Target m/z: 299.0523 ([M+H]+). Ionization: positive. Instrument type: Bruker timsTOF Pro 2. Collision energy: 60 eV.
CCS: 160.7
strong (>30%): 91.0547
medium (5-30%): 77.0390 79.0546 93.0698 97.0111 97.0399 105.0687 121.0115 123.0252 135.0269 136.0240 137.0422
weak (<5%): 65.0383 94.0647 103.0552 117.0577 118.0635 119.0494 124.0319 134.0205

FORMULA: C12H14N2O3S2
GROUPS: thioether, benzene ring
SMILES: Cc1cccc(SCc2nc(CS(C)(=O)=O)no2)c1
